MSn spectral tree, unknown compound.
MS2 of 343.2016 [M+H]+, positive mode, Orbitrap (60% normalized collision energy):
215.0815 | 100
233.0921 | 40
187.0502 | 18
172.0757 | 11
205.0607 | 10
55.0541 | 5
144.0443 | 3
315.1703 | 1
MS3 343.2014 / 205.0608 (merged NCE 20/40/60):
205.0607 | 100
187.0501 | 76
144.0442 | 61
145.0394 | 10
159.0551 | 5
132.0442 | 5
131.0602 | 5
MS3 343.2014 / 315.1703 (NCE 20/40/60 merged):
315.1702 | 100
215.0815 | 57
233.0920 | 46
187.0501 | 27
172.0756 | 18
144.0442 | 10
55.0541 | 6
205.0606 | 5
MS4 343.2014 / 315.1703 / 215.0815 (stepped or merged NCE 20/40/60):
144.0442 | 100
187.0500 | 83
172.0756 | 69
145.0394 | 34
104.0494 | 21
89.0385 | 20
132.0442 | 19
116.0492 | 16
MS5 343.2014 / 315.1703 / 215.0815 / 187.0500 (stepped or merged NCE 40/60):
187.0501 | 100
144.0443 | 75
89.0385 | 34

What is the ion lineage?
C20H27N2O3+, minus C2H4 gives C18H23N2O3+, minus C6H12O gives C12H11N2O2+, minus C2H4 gives C10H7N2O2+
FORMULA	C20H26N2O3
SMILES	CCOC(=O)c1cnc2ccc(OCC)cc2c1NC1CCCCC1
